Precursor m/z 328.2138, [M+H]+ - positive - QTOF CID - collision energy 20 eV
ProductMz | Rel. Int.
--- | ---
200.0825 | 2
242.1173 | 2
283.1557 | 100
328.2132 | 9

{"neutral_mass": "327.2059", "formula": "C18H25N5O", "precursor_ion": "C18H26N5O+", "fragments": "283.1557 C16H19N4O+", "smiles": "CN(C)CCN(C(=O)c1cccc(Nc2cnn(C)c2)c1)C1CC1", "name": "N-cyclopropyl-N-[2-(dimethylamino)ethyl]-3-[(1-methyl-1H-pyrazol-4-yl)amino]benzamide"}
